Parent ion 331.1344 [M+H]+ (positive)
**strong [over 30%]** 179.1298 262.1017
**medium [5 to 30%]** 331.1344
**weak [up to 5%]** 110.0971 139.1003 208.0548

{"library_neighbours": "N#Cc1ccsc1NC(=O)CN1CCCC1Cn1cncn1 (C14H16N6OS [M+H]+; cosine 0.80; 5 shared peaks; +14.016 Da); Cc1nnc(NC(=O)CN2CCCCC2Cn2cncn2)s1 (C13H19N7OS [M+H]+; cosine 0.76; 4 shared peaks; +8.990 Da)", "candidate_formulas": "C16H20F2O5 (-2.3 ppm), C15H18N6OS (+2.6 ppm), C9H20F2N6O3S (-4.4 ppm), C12H24FO7P (+8.3 ppm); 62 CHNOPSFCl formulas within 10 ppm", "formula": "C15H18N6OS", "fragments": "262.1017 C13H16N3OS+, 179.1298 C9H15N4+, 110.0971 C7H12N+", "smiles": "N#Cc1ccsc1NC(=O)CN1CCCCC1Cn1cncn1", "name": "N-(3-cyanothiophen-2-yl)-2-{2-[(1H-1,2,4-triazol-1-yl)methyl]piperidin-1-yl}acetamide", "instrument": "Bruker timsTOF Pro 2", "collision_energy": "20 eV", "ccs": "174.6"}
